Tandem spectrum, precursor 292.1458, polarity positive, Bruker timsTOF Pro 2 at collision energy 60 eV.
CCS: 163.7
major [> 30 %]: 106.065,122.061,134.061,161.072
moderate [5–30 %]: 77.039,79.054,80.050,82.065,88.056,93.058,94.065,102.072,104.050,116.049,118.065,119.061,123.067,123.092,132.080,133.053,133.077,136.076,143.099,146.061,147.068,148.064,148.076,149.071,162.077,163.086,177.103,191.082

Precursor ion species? [M+H]+. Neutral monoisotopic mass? 291.1383. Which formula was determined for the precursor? C15H19FN3O2+. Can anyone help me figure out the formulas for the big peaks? 191.082 C10H11N2O2+, 163.086 C9H11N2O+, 149.071 C8H9N2O+, 106.065 C7H8N+, 102.072 C5H9FN+, 94.065 C6H8N+, 82.065 C5H8N+, 80.050 C5H6N+. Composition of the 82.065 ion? C5H8N+. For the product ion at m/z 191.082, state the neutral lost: C5H8FN. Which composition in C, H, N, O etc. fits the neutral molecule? C15H18FN3O2. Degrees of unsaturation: 8. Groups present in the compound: amide; secondary amine; pyridine; pyrrolidine; furan. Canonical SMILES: CNCC1CC(F)CN1C(=O)c1cc2nc(C)ccc2o1.
